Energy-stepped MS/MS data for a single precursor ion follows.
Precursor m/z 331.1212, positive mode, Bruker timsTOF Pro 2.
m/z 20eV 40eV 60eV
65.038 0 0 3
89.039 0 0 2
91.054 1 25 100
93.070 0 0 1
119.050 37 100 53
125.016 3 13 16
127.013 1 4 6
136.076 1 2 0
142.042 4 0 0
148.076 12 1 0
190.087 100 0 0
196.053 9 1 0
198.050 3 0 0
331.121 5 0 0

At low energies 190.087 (C11H12NO2+) dominates the spectrum; 91.054 (C7H7+) does so at high energies.
Ionization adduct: [M+H]+. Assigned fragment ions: 190.087 C11H12NO2+; 148.076 C9H10NO+; 125.016 C7H6Cl+; 119.050 C8H7O+; 91.054 C7H7+. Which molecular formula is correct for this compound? C18H19ClN2O2. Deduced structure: c1(C)cccc(C(=O)NCCC(=O)NCc2ccccc2Cl)c1.
